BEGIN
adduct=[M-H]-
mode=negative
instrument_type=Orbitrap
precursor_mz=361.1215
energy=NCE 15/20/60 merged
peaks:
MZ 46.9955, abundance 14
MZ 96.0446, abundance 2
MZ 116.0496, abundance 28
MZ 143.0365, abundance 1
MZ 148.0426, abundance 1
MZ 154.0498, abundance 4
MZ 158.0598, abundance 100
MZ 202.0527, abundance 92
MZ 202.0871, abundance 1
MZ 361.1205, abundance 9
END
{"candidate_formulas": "C13H23ClN6O2S (-1.1 ppm), C22H14N6 (+2.2 ppm), C17H24ClFO5 (-2.4 ppm), C18H22N2O4S (-3.5 ppm); 51 CHNOPSFCl formulas within 5 ppm", "formula": "C18H22N2O4S", "smiles": "CSCCC(NC(=O)CCn1cc(C(C)=O)c2ccccc21)C(=O)O"}
